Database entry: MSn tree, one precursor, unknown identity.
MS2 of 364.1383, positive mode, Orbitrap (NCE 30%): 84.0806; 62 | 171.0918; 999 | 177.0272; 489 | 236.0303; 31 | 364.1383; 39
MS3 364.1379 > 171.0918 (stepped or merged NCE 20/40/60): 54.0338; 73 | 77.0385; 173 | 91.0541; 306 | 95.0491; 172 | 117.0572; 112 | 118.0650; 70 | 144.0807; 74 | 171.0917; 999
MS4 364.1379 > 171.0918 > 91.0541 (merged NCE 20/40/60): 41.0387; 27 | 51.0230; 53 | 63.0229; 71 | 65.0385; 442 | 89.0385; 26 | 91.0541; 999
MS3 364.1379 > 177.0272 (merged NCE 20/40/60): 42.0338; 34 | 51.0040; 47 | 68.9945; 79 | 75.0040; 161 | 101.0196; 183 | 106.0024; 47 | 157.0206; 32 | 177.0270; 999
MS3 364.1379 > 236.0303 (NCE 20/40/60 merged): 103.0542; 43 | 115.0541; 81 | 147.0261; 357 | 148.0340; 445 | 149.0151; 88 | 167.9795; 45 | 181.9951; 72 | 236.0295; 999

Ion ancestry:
C17H17F3N5O+ -(C6H6F3N3O)-> C11H11N2+
C17H17F3N5O+ -(C11H13N3)-> C6H4F3N2O+
{"adduct": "[M+H]+", "formula": "C17H16F3N5O", "smiles": "Cn1cc(C(=O)NCCc2ccn(-c3ccccc3)n2)c(C(F)(F)F)n1"}
